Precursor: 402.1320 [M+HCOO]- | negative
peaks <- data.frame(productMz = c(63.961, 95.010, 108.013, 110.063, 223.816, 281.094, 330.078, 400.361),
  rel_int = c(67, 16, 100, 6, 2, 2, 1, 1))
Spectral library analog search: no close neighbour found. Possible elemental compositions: C13H22F3N3O3S (+1.1 ppm), C17H24ClNO5 (-1.4 ppm), C16H16FN7O2 (-3.2 ppm), C14H15F4N7 (+3.6 ppm); 71 CHNOPSFCl formulas within 10 ppm. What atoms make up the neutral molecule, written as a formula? C13H22F3N3O3S. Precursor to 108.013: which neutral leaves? C12H17F3N2O3. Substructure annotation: sulfonamide, urea, pyrrolidine, trifluoromethyl. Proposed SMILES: CCC=CCNC(=O)N1CC(C(F)(F)F)C(S(=O)(=O)N(C)C)C1. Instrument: Bruker timsTOF Pro 2. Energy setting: 60 eV. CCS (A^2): 183.8.
